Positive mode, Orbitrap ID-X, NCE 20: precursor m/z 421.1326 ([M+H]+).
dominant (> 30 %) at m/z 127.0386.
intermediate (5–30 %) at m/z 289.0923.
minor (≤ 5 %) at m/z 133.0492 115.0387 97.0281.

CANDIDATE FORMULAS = C18H24F3N2O2PS (+1.2 ppm), C16H22ClF5N2O3 (+3.4 ppm), C17H24O12 (-3.5 ppm), C14H24F3N2O7P (-4.8 ppm); 104 CHNOPSFCl formulas within 5 ppm
FORMULA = C17H24O12
FRAGMENTS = 289.0923 C12H17O8+, 133.0492 C5H9O4+, 127.0386 C6H7O3+
CLASS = Carbohydrates and carbohydrate conjugates
GROUPS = alcohol, glycoside
SMILES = Cc1occc(=O)c1OC1OC(COC2OCC(O)(CO)C2O)C(O)C(O)C1O
